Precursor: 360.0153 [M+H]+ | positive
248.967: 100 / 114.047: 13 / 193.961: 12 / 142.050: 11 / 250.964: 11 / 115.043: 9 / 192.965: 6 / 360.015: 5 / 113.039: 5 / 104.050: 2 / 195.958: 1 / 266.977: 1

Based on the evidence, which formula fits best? C16H11BrFN3O. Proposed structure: O=C(Nc1ccccc1F)c1[nH]nc(-c2ccccc2)c1Br. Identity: 4-bromo-N-(2-fluorophenyl)-3-phenyl-1H-pyrazole-5-carboxamide. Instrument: Bruker timsTOF Pro 2. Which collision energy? stepped 20/40/60 eV. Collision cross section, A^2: 257.6.
